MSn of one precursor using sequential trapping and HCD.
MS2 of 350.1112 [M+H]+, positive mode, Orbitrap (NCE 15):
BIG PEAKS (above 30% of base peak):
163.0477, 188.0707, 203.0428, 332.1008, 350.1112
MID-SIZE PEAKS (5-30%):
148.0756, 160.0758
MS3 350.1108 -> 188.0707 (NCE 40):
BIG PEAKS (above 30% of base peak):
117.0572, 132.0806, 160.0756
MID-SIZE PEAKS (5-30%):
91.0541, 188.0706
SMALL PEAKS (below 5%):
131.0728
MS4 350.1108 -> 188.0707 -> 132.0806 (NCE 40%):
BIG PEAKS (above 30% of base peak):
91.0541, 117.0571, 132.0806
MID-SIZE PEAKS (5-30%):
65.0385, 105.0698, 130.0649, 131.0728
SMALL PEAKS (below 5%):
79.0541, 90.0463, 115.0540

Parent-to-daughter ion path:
C17H15F3N3O2+ -(C6H5F3N2)-> C11H10NO2+ -(C2O2)-> C9H10N+
MolecularFormula:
C17H14F3N3O2
Tentative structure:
Cn1ccc2c(OCC(=O)Nc3ccc(C(F)(F)F)cn3)cccc21
Substance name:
EiM08-38356
